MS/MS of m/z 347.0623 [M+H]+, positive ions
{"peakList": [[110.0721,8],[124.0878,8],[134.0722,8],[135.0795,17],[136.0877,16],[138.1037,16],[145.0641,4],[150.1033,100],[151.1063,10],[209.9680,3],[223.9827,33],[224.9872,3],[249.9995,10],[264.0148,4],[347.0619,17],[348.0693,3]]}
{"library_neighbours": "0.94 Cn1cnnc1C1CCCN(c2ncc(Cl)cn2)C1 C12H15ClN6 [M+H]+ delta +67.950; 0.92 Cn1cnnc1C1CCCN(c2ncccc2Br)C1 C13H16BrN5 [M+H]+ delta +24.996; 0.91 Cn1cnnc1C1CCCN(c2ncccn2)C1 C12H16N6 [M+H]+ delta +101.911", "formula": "C14H15BrN6", "fragments": "223.9827 C8H7BrN3+; 150.1033 C8H12N3+; 138.1037 C7H12N3+; 136.0877 C7H10N3+; 135.0795 C7H9N3+", "rdbe": "10", "groups": "nitrile; pyridine; piperidine; aryl bromide", "smiles": "Cn1cnnc1C1CCCN(c2ncc(Br)cc2C#N)C1", "instrument": "Bruker timsTOF Pro 2", "collision_energy": "40 eV", "ccs": "240.1"}
